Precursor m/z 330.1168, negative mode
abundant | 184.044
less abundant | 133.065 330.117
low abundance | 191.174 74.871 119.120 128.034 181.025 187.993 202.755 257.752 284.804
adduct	[M-H]-
formula	C18H21NO3S
fragments	184.044 C8H10NO2S-, 133.065 C9H9O-
smiles	Cc1ccc(S(=O)(=O)NCC2CCOc3ccccc32)cc1C
instrument	Bruker timsTOF Pro 2
collision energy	20/40/60 eV combined
ccs	190.9
